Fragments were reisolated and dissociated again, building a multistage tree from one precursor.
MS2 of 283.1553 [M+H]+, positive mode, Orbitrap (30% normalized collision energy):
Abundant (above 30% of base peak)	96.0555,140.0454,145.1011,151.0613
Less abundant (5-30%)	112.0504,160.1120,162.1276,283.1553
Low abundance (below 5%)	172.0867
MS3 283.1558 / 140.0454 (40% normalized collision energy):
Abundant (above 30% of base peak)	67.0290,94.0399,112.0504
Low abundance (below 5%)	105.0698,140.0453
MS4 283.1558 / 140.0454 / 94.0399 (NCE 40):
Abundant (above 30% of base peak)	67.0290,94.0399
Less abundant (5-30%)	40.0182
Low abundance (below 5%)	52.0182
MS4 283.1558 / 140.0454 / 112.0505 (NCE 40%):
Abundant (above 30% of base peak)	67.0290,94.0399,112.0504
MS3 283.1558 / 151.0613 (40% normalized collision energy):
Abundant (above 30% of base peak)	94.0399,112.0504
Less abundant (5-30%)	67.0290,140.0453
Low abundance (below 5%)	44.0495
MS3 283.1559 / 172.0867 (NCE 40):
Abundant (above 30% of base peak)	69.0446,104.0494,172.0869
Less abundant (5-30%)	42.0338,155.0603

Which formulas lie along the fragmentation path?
C16H19N4O+, minus C10H12 gives C6H7N4O+
1. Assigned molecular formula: C16H18N4O
2. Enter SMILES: Cc1ccccc1C1CCN(C(=O)c2nccnc2N)C1
